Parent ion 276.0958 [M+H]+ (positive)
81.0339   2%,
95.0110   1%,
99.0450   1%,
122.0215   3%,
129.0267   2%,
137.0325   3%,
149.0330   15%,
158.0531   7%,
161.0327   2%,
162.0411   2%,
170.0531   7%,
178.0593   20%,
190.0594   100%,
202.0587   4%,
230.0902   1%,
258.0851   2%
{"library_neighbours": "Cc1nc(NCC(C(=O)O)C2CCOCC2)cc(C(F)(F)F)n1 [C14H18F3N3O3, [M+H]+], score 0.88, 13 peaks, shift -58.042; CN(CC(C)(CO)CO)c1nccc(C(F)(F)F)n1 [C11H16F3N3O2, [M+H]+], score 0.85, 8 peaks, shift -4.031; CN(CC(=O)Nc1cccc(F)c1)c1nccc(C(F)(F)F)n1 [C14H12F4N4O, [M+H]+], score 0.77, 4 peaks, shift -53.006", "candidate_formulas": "C11H12F3N3O2 (+1.3 ppm), C8H19ClFN3O2S (+5.3 ppm), C11H15F2N3OS (-6.8 ppm), C8H13N5O6 (+7.1 ppm), C13H13N3O4 (-7.6 ppm); 24 CHNOPSFCl formulas within 10 ppm", "formula": "C11H12F3N3O2", "rdbe": "6", "groups": "carboxylic acid, pyrimidine, trifluoromethyl", "smiles": "Cc1nc(NCC2(C(=O)O)CC2)cc(C(F)(F)F)n1", "instrument": "Bruker timsTOF Pro 2", "collision_energy": "40 eV", "ccs": "158.8"}
